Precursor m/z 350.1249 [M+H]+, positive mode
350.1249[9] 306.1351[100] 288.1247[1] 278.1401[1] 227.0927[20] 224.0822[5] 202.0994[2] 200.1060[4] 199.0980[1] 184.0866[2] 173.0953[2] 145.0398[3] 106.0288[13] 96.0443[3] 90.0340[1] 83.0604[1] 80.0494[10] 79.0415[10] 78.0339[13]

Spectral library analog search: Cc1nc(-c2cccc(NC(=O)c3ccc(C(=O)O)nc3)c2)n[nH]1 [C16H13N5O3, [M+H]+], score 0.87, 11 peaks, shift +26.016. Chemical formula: C18H15N5O3. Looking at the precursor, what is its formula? C18H16N5O3+. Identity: 4-{[3-(3-cyclopropyl-1H-1,2,4-triazol-5-yl)phenyl]carbamoyl}pyridine-2-carboxylic acid. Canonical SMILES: O=C(Nc1cccc(-c2nc(C3CC3)n[nH]2)c1)c1ccnc(C(=O)O)c1. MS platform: Bruker timsTOF Pro 2. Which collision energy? stepped 20/40/60 eV. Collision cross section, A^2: 178.5.
